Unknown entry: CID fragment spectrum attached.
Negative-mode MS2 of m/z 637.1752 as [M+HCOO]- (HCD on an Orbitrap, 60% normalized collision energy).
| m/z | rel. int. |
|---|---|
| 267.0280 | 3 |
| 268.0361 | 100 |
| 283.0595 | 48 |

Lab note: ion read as [M+HCOO]-, so M = 637.1752 - 44.9982 = 592.1770 Da.
We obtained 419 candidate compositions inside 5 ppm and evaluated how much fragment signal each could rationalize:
C26H22F6N8O2 0.0 ppm, 100%
C27H29N8O4PS 0.0 ppm, 100%
C30H26F2N4O7 +0.1 ppm, 100%
C34H21FN8O2 -0.3 ppm, 100%
C28H32O14 -3.7 ppm, 100%
Coverage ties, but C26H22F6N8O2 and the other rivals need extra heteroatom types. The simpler C28H32O14 is right (-3.7 ppm; RDBE 13).
Given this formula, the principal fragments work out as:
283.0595 C16H11O5-, loss of C13H22O11
268.0361 C15H8O5-, loss of C14H25O11
Q: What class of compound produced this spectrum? Isoflavonoids / Isoflavonoid O-glycosides
The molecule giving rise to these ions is COc1ccc(-c2coc3cc(OC4OC(COC5OC(C)C(O)C(O)C5O)C(O)C(O)C4O)cc(O)c3c2=O)cc1 (C28H32O14).
